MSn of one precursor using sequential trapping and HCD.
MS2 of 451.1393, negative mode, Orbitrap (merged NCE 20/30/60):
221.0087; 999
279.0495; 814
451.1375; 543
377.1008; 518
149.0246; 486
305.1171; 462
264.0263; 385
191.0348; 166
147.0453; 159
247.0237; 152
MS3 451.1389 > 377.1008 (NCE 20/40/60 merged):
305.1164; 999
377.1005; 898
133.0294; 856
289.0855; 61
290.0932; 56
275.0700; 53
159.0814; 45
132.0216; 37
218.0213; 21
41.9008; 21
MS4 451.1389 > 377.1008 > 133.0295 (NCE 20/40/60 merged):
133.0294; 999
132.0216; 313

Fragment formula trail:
C25H23O8- -(C3H6O2)-> C22H17O6- -(C14H12O4)-> C8H5O2-
{"adduct": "[M-H]-", "formula": "C25H24O8", "smiles": "COC(=O)C1(Cc2ccc3c(c2)C=CC(C)(C)O3)OC(=O)C(OC)=C1c1ccc(O)c(O)c1"}
